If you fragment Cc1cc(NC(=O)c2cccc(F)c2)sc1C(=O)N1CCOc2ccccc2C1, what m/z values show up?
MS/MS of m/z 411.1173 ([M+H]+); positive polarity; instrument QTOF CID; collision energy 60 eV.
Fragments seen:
strong (>30%): 123.024 95.029
medium (5-30%): 105.070
weak (<5%): 75.023 107.049
